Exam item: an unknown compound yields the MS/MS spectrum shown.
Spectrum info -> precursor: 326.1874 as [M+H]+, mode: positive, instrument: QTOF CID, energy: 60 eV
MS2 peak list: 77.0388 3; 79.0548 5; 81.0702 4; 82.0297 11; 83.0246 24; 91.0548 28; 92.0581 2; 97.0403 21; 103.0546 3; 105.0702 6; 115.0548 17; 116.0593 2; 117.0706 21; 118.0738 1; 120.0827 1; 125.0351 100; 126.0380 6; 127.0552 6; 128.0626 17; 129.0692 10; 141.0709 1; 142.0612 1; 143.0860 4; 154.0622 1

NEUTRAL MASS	325.1790
PRECURSOR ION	C19H24N3O2+
FRAGMENTS	125.0351 C5H5N2O2+, 117.0706 C9H9+, 97.0403 C4H5N2O+, 91.0548 C7H7+, 83.0246 C3H3N2O+
DIAGNOSTIC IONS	91.0548 = benzyl/tropylium
FORMULA	C19H23N3O2
RDBE	10
GROUPS	amide, benzene ring
SMILES	Cc1nnc(CC(=O)N2CC3(CCCCC3)C2c2ccccc2)o1
